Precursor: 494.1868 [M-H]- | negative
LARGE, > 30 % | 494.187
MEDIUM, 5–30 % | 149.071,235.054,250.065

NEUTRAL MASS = 495.1940
FORMULA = C25H29N5O4S
PRECURSOR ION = C25H28N5O4S-
FRAGMENTS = 250.065 C11H12N3O2S-; 235.054 C11H11N2O2S-
GROUPS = amide, sulfonamide, benzene ring, piperidine, pyrazole
SMILES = CC(=O)Nc1ccc(NC(=O)C2CCN(S(=O)(=O)c3c(C)nn(-c4ccccc4)c3C)CC2)cc1
NAME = 1-[(3,5-DIMETHYL-1-PHENYL-1H-PYRAZOL-4-YL)SULFONYL]-N-(4-ACETAMIDOPHENYL)PIPERIDINE-4-CARBOXAMIDE
INSTRUMENT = Orbitrap ID-X
COLLISION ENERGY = 20% (normalized)
